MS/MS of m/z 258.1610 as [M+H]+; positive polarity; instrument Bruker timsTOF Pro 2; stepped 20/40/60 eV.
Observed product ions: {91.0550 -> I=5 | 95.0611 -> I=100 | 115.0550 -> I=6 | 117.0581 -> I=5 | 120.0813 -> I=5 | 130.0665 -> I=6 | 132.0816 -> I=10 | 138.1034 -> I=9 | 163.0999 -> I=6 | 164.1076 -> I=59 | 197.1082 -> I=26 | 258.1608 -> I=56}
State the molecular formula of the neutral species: C15H19N3O. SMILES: Cc1c[nH]nc1CN1CCOC(c2ccccc2)C1.
